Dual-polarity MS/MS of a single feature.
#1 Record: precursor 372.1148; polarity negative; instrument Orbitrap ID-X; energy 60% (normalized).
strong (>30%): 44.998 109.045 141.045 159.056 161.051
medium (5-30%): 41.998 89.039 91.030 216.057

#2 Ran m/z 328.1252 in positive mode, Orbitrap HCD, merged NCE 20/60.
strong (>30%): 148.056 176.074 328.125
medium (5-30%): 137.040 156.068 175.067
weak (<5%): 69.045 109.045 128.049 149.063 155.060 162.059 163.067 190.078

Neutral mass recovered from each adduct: 327.1166 from 372.1148 as [M+HCOO]-; 327.1179 from 328.1252 as [M+H]+.
FORMULA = C18H15F2N3O
FRAGMENTS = from the [M+HCOO]- precursor, 161.051 C9H6FN2-, 141.045 C9H5N2-, 109.045 C7H6F-, 89.039 C7H5-, 41.998 CNO-
SMILES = Cc1ccc(F)cc1C(=O)NCc1ccc(-n2ccnc2)c(F)c1
